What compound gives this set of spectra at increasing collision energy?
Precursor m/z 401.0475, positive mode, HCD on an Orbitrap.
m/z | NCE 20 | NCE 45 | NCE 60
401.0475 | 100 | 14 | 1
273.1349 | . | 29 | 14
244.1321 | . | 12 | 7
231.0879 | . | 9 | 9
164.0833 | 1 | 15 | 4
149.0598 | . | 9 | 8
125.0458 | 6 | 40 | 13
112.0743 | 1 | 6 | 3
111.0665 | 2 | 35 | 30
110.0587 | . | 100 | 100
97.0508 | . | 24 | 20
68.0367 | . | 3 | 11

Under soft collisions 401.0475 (C14H18IN4O2+) leads; under hard collisions 110.0587 (C4H6N4+) leads.
adduct: [M+H]+
fragments: 273.1349 C14H17N4O2+, 244.1321 C13H16N4O+, 164.0833 C10H12O2+, 125.0458 C4H5N4O+, 111.0665 C4H7N4+, 110.0587 C4H6N4+, 97.0508 C3H5N4+
formula: C14H17IN4O2
smiles: COc1cc(C(C)C)c(Oc2cnc(N)nc2N)cc1I
